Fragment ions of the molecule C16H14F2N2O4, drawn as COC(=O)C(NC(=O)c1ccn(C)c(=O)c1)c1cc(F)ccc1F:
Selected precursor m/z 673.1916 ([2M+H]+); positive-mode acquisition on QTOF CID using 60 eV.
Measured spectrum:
tall, over 30%: 136.040 [C7H6NO2+] / 277.079 [C14H11F2N2O2+]. medium, 5 to 30%: 80.050 / 108.044 [C6H6NO+] / 157.045. short, up to 5%: 157.049 / 249.081 / 279.083.
Collision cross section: 243.9
